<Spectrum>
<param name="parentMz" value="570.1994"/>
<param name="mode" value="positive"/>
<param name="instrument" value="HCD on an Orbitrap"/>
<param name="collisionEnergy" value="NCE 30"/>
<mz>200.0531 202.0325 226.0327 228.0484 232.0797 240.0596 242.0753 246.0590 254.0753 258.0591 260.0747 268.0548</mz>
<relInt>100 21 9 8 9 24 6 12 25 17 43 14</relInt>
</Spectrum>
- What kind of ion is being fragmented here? [M+H]+
- Neutral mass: 569.1919
- Elemental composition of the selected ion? C31H32N5O2S2+
- Note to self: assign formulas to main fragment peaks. 260.0747 C14H14NO2S+; 254.0753 C14H12N3S+; 200.0531 C12H10NS+
- Fragment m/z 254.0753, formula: C14H12N3S+
- Anyone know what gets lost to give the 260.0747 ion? C17H18N4S
- Elemental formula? C31H31N5O2S2
- How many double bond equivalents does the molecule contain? 19
- Structural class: Benzenoids > Benzene and substituted derivatives > Anilides
- Which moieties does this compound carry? amide; methoxy; tertiary amine; benzene ring; pyridine; pyrrolidine; thiazole
- SMILES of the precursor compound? COCCCc1sc(-c2ccccc2)nc1C(=O)Nc1ccccc1-c1nc2cc(CN3CCCC3)cnc2s1
